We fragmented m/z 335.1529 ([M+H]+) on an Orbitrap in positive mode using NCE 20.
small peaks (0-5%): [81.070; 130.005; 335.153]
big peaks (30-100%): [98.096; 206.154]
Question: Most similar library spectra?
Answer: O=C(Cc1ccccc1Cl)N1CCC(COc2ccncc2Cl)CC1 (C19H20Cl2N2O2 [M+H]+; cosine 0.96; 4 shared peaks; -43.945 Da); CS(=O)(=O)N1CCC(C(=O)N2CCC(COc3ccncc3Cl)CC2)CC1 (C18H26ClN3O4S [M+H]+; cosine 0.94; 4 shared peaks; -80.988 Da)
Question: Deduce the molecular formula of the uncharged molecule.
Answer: C18H23ClN2O2
Question: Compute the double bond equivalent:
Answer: 8
Question: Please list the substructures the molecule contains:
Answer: amide, pyridine, piperidine, aryl chloride
Question: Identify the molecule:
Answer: 3-chloro-4-{[1-(cyclohex-3-ene-1-carbonyl)piperidin-4-yl]methoxy}pyridine
Question: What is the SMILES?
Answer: O=C(C1CC=CCC1)N1CCC(COc2ccncc2Cl)CC1
